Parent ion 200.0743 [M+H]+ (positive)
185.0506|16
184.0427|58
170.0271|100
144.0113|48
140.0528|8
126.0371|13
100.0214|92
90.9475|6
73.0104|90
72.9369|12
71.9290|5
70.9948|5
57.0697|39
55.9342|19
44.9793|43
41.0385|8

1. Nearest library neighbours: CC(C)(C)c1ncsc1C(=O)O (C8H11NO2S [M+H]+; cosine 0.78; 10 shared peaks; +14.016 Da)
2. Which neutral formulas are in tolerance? C7H7F2N5 (+0.4 ppm), C9H13NO2S (+1.6 ppm), C6H14FNO3S (-4.1 ppm)
3. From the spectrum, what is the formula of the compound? C9H13NO2S
4. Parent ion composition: C9H14NO2S+
5. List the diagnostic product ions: 57.0697 = butyl cation
6. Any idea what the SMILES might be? Cc1nc(C(C)(C)C)sc1C(=O)O
7. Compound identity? 2-tert-butyl-4-methyl-1,3-thiazole-5-carboxylic acid
8. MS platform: Orbitrap ID-X
9. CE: 60% (normalized)
